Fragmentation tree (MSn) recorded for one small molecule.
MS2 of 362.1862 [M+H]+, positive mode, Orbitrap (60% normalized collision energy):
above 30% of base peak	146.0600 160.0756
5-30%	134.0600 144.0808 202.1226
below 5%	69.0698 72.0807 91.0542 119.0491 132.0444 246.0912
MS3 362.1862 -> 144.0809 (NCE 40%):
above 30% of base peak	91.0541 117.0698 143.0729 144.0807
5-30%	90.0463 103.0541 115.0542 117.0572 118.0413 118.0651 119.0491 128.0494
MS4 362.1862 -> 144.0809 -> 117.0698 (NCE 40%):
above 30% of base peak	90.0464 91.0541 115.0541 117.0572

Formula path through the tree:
C22H24N3O2+ -(C12H14N2O2)-> C10H10N+ -(CHN)-> C9H9+
From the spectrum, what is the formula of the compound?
C22H23N3O2
Classification:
Carboxylic acids and derivatives / Amino acids, peptides, and analogues
Candidate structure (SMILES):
CC(C)CC(C(=O)Nc1cccc2[nH]ccc12)N1Cc2ccccc2C1=O
